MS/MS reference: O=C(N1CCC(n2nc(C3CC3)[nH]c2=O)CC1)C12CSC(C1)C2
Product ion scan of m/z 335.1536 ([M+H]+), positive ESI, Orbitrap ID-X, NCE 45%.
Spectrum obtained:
#m/z;интенсивность %;отнесение
55.0540;3;C4H7+
65.0383;30;C5H5+
67.0539;4;C5H7+
82.0648;8;C5H8N+
84.0804;3;C5H10N+
97.0103;3;C5H5S+
99.0260;100;C5H7S+
126.0660;3;C5H8N3O+
127.0210;11;C6H7OS+
223.0749;7;
